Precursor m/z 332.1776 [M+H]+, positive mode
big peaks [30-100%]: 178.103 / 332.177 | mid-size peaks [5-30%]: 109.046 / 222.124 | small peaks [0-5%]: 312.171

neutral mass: 331.1696
formula: C18H22FN3O2
fragments: 312.171 C18H22N3O2+, 222.124 C11H16N3O2+, 178.103 C11H13FN+, 109.046 C7H6F+
neutral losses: FH (hydrogen fluoride) to 312.171
diagnostic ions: 109.046 = fluorobenzyl
rdbe: 9
smiles: CCc1cc(CNC(=O)C2CCCN2Cc2ccc(F)cc2)on1
name: N-[(3-ethyl-1,2-oxazol-5-yl)methyl]-1-[(4-fluorophenyl)methyl]pyrrolidine-2-carboxamide
instrument: Bruker timsTOF Pro 2
collision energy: 20 eV
ccs: 180.7
